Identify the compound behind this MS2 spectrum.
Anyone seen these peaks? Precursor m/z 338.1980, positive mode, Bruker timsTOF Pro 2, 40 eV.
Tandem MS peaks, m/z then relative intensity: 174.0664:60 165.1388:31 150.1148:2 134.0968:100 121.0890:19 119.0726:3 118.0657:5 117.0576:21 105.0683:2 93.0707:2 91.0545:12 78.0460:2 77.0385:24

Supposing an [M+H]+ ion, M works out to 338.1980 - 1.0073 = 337.1907 Da.
formula_candidates=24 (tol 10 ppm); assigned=C19H23N5O; error=+1.4 ppm; rdbe=11
Working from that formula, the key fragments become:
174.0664 C9H8N3O+, loss of C10H16N2
165.1388 C10H17N2+, loss of C9H7N3O
134.0968 C9H12N+, loss of C10H12N4O
117.0576 C8H7N+, loss of C11H17N4O
77.0385 C6H5+, loss of C13H19N5O; phenyl
Substructures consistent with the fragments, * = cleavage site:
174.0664 *Cc1c(O)nnn1-c1ccccc1
165.1388 *N(C)Cc1cccc(N(C)C)c1
134.0968 *Cc1cccc(N(C)C)c1
77.0385 *c1ccccc1
Structure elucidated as CN(Cc1cccc(N(C)C)c1)Cc1c(O)nnn1-c1ccccc1; its formula is C19H23N5O.
